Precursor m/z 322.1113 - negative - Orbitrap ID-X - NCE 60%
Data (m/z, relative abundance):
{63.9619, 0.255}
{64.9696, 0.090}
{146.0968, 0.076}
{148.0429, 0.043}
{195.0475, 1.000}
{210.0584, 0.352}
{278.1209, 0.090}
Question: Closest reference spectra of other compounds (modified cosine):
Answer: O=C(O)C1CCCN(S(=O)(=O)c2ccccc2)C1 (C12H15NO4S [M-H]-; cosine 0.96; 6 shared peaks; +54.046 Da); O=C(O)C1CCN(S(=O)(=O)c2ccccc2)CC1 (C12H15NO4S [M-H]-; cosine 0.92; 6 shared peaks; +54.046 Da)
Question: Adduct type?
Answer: [M-H]-
Question: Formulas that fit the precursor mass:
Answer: C16H21NO4S (-1.7 ppm), C17H22FNS2 (+2.5 ppm), C9H21N7O2S2 (-3.8 ppm), C16H19ClFN3O (-4.6 ppm); 21 CHNOPSFCl formulas within 5 ppm
Question: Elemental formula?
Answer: C16H21NO4S
Question: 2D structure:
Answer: O=C(O)C1CCN(S(=O)(=O)c2ccc3c(c2)CCCC3)CC1
